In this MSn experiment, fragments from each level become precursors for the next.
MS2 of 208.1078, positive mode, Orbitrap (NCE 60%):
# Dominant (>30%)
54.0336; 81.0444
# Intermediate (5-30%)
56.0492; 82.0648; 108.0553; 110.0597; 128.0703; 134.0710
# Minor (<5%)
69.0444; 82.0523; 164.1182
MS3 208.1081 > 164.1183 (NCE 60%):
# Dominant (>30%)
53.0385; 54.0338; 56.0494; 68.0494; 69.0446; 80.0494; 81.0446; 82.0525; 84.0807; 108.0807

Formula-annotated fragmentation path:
C10H14N3O2+ -(CO2)-> C9H14N3+
Adduct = [M+H]+
Formula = C10H13N3O2
Smiles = O=C(O)C1CCCN(c2cnccn2)C1
